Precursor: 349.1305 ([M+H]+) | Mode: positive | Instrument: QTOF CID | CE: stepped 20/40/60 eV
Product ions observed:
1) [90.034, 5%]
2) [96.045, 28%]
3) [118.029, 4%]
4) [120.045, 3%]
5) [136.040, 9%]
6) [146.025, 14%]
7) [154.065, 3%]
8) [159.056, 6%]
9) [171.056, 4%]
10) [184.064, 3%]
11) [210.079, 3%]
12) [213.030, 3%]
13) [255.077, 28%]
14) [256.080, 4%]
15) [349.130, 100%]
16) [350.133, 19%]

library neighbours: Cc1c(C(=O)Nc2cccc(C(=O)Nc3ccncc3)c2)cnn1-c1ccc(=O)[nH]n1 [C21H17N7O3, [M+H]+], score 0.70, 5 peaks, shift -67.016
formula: C19H16N4O3
rdbe: 14
smiles: O=C(Nc1ccncc1)c1cccc(NC(=O)c2conc2C2CC2)c1
